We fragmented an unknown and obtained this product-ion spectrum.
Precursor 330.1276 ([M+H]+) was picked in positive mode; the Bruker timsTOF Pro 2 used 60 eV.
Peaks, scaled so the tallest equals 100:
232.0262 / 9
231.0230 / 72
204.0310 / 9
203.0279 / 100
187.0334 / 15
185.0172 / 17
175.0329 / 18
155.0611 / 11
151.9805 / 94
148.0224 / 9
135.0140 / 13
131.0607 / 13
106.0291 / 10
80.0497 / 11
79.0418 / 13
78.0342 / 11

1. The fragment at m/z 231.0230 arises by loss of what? C6H13N
2. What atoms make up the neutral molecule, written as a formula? C17H19N3O2S
3. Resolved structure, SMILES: CCN(CC(=C)C)C(=O)c1sccc1NC(=O)c1ccncc1
